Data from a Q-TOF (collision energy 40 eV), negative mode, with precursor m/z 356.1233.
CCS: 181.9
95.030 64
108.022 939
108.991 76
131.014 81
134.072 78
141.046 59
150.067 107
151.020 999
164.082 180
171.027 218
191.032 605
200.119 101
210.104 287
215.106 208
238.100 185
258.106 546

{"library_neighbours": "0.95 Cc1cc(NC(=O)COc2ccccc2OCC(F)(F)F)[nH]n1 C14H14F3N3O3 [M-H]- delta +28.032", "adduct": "[M-H]-", "neutral_mass": "357.1300", "candidate_formulas": "C16H18F3N3O3 (+1.5 ppm), C20H21FNO2P (+3.3 ppm), C12H25FN3O4PS (+5.1 ppm), C15H24N3O3PS (+8.3 ppm), C16H24NO6P (-9.9 ppm); 78 CHNOPSFCl formulas within 10 ppm", "formula": "C16H18F3N3O3", "fragments": "210.104 C13H12N3-, 191.032 C8H6F3O2-, 164.082 C8H10N3O-, 151.020 C8H4FO2-, 150.067 C7H8N3O-", "smiles": "CC(C)c1cc(NC(=O)COc2ccccc2OCC(F)(F)F)[nH]n1", "name": "N-[3-(propan-2-yl)-1H-pyrazol-5-yl]-2-[2-(2,2,2-trifluoroethoxy)phenoxy]acetamide"}
